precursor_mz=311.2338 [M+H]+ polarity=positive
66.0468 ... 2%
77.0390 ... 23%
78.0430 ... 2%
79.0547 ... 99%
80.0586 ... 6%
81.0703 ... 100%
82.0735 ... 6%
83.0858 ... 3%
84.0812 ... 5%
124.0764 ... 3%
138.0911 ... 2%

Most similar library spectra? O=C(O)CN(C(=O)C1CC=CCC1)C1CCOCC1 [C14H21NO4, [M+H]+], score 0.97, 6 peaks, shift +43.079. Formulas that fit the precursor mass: C17H30N2O3 (+2.8 ppm), C15H27FN6 (-5.2 ppm), C12H31ClN6O (+5.6 ppm), C10H27FN8O2 (+7.8 ppm), C17H33ClF2 (+8.5 ppm); 11 CHNOPSFCl formulas within 10 ppm. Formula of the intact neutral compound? C17H30N2O3. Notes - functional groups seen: amide; methoxy. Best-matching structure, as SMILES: COCCC1(C(=O)N2CCCN(C(=O)C(C)C)CC2)CCC1. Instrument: Bruker timsTOF Pro 2. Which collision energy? 60 eV. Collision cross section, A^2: 170.2.
